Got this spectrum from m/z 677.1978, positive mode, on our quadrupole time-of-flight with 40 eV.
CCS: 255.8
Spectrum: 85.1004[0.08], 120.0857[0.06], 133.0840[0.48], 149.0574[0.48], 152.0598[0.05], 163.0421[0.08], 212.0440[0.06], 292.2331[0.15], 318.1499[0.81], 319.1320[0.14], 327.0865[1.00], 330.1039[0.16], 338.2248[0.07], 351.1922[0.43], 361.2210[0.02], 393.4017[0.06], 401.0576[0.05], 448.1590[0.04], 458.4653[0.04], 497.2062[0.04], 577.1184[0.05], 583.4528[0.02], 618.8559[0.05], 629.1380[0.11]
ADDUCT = [2M+Na]+
FORMULA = C17H17N3O2S
RDBE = 11
SMILES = CCc1ccc(-c2noc(-c3cnc(C4CCCO4)s3)n2)cc1
